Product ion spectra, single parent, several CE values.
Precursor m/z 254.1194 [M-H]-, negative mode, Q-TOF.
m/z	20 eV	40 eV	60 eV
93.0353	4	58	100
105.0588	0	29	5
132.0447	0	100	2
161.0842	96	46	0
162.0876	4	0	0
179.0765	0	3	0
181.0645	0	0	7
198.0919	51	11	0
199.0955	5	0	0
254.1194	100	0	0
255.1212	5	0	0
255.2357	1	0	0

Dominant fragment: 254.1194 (C16H16NO2-) at low energy, 93.0353 (C6H5O-) at high energy.
Formula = C16H17NO2
Smiles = CCC(=O)Nc1cccc(COc2ccccc2)c1
